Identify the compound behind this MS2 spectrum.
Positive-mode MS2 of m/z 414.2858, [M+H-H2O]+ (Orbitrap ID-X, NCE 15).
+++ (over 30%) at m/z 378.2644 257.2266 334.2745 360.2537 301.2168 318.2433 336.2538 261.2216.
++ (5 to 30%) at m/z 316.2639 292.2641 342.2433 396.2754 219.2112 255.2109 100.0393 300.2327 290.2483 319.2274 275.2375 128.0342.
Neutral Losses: H2O (water) to 396.2754; H4O2 (two waters) to 378.2644
Formula: C22H41NO7
Smiles: CCCCCCC(O)CCCCCCC=CC(O)C(O)C(O)C(NC(C)=O)C(=O)O
Name: Sphingofungin D
Main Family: Trichocomaceae
